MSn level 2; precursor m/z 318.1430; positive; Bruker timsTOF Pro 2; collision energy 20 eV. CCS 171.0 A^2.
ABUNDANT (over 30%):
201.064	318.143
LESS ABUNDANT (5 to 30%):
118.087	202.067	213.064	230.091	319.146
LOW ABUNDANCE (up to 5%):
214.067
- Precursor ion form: [M+H]+
- What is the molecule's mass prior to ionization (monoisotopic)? 317.1351
- Which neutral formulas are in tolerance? C9H24N3O7P (+1.7 ppm), C14H18F3N3O2 (+1.9 ppm), C17H17F2N3O (+5.5 ppm), C9H19N9O2S (-7.9 ppm), C10H25Cl2N5O2 (-8.9 ppm); 39 CHNOPSFCl formulas within 10 ppm
- So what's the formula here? C14H18F3N3O2
- Canonical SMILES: Cn1c(CNC(C)(CO)CO)nc2cc(C(F)(F)F)ccc21
- Identified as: 2-methyl-2-({[1-methyl-5-(trifluoromethyl)-1H-1,3-benzodiazol-2-yl]methyl}amino)propane-1,3-diol
